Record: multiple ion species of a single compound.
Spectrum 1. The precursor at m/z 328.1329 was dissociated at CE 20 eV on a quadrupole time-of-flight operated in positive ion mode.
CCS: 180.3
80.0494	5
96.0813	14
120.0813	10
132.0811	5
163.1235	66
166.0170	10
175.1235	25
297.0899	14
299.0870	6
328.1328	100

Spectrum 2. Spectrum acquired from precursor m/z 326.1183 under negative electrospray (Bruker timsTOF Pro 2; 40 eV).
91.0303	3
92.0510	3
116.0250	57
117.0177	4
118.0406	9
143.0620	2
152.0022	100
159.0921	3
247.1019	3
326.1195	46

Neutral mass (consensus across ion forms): 327.1256 from 328.1329 as [M+H]+, 327.1256 from 326.1183 as [M-H]-
State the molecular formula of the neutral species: C17H18ClN5. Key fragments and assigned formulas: from the [M-H]- precursor, 152.0022 C6H3ClN3-, 118.0406 C6H4N3-, 116.0250 C6H2N3-, 92.0510 C6H6N-, 91.0303 C5H3N2-. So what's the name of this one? 5-chloro-6-({[(2R,3S)-1-methyl-2-(pyridin-3-yl)pyrrolidin-3-yl]methyl}amino)pyridine-3-carbonitrile. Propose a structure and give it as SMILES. CN1CCC(CNc2ncc(C#N)cc2Cl)C1c1cccnc1.
